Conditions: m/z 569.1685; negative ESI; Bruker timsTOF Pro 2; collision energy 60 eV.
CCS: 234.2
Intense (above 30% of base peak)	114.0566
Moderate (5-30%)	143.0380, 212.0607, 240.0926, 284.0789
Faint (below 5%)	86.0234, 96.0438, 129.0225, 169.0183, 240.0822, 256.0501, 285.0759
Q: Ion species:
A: [2M-H]-
Q: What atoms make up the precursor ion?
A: C24H31Cl2N6O6-
Q: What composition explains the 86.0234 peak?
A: C3H4NO2-
Q: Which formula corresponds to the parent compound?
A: C12H16ClN3O3
Q: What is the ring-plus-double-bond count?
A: 6
Q: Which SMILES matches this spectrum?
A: Cc1nn(CC(=O)NC2(C(=O)O)CCC2)c(C)c1Cl
